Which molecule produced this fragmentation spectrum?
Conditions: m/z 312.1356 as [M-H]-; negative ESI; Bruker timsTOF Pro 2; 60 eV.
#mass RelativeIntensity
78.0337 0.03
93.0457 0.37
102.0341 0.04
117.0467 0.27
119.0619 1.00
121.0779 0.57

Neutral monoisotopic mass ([M-H]-): 312.1356 + 1.0073 = 313.1429 Da
formula_candidates=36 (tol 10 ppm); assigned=C17H19N3O3; error=+0.8 ppm; rdbe=10
Working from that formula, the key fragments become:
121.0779 C7H9N2-, loss of C10H9NO3
119.0619 C7H7N2-, loss of C10H11NO3
117.0467 C7H5N2-, loss of C10H13NO3
102.0341 C7H4N-, loss of C10H14N2O3
93.0457 C5H5N2-, loss of C12H13NO3
Cleavage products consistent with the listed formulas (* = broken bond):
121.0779 *c1[nH]nc2c1CCCC2
119.0619 *c1[nH]nc2c1CCCC2
102.0341 *NCc1cccc(*)c1
What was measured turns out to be COC(=O)c1cccc(CNC(=O)c2[nH]nc3c2CCCC3)c1, i.e. C17H19N3O3.
